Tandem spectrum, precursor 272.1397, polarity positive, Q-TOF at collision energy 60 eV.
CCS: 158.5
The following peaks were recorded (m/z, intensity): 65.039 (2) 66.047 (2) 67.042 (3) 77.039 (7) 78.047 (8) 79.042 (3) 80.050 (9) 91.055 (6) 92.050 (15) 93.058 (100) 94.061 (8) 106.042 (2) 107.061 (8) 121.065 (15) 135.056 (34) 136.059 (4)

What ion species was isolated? [M+H]+. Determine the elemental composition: C15H17N3O2. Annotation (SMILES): COc1ccc(CNC(=O)NCc2cccnc2)cc1.
